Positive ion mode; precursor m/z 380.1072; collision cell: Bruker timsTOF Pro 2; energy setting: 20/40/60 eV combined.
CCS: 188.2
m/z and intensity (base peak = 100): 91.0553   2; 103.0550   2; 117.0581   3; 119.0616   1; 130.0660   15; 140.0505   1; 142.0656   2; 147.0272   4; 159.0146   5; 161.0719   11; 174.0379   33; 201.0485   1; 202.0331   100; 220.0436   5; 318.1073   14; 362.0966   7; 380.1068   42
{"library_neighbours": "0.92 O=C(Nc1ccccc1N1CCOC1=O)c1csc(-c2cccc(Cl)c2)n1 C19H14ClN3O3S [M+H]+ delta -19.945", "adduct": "[M+H]+", "neutral_mass": "379.0991", "formula": "C20H17N3O3S", "fragments": "202.0331 C11H8NOS+, 174.0379 C10H8NS+, 130.0660 C9H8N+", "groups": "amide; carbamate; benzene ring; thiazole", "smiles": "Cc1ccc(-c2nc(C(=O)Nc3ccccc3N3CCOC3=O)cs2)cc1"}
